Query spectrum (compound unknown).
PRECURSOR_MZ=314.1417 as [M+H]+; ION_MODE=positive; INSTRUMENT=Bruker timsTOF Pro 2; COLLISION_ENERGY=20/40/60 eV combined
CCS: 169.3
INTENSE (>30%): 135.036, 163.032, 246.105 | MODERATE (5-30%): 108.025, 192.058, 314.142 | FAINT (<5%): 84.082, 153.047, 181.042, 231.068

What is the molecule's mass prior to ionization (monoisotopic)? 313.1339
Which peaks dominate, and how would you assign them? 246.105 C13H13FN3O+; 163.032 C8H4FN2O+; 135.036 C7H4FN2+
m/z 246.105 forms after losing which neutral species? C3H4N2
Determine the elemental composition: C16H16FN5O
What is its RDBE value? 11
Best-matching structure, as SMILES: O=C(c1cc(F)cc2[nH]cnc12)N1CCCC(n2ccnc2)C1
